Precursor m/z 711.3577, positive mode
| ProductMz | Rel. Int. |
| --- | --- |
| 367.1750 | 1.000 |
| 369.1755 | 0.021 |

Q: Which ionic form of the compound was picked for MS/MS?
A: [2M+Na]+
Q: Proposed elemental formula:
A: C18H24N4O3
Q: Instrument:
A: Bruker timsTOF Pro 2
Q: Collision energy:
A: 60 eV
Q: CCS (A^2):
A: 242.6
